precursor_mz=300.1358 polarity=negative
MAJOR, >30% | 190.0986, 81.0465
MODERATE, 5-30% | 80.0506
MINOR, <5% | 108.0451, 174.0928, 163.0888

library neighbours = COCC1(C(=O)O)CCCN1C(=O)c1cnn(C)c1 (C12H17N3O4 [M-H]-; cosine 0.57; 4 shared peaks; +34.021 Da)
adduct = [M-H]-
candidate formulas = C16H19N3O3 (+1.4 ppm), C14H24NO4P (-4.0 ppm), C10H24ClN3O5 (+8.7 ppm), C11H25F2N3S2 (-9.0 ppm); 31 CHNOPSFCl formulas within 10 ppm
formula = C16H19N3O3
smiles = Cn1ncc(C(=O)O)c1C(=O)N1CC2C3C=CC(C3)C2(C)C1
instrument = Bruker timsTOF Pro 2
collision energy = 40 eV
ccs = 173.4
